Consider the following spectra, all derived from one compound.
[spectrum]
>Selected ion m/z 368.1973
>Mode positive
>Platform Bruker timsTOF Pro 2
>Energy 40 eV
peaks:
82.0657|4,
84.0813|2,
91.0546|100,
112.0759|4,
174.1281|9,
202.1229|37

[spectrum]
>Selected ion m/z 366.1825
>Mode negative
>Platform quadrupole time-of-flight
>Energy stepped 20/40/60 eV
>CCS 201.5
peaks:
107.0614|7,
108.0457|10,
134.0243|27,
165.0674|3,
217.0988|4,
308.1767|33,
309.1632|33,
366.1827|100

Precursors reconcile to 367.1900 from 368.1973 as [M+H]+, 367.1898 from 366.1825 as [M-H]-.
What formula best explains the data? C21H25N3O3
For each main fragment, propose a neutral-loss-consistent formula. from the [M+H]+ precursor, 202.1229 C13H16NO+, 174.1281 C12H16N+, 112.0759 C6H10NO+, 91.0546 C7H7+, 82.0657 C5H8N+
Structure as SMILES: NC(=O)COc1cccc(NC(=O)C2CCN(Cc3ccccc3)CC2)c1
